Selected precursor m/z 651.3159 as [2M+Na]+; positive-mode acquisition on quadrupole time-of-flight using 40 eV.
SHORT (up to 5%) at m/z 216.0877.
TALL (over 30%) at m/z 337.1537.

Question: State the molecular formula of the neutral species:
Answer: C18H22N2O3
